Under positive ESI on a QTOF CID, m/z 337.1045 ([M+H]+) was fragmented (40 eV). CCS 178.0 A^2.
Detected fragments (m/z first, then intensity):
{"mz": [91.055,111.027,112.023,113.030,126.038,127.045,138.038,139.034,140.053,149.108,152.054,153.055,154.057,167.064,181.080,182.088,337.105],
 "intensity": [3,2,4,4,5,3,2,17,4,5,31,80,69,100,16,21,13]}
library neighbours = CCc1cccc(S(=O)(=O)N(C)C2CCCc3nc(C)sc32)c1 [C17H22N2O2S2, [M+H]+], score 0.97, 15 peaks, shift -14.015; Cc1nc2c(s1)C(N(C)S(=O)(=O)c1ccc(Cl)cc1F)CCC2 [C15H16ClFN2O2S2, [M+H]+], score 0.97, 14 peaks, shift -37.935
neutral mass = 336.0966
candidate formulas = C24H16S (-0.1 ppm), C16H20N2O2S2 (+1.8 ppm), C11H18F2N6S2 (-9.0 ppm); 91 CHNOPSFCl formulas within 10 ppm
formula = C16H20N2O2S2
precursor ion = C16H21N2O2S2+
groups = sulfonamide, benzene ring, thiazole
smiles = Cc1ccc(S(=O)(=O)N(C)C2CCCc3nc(C)sc32)cc1
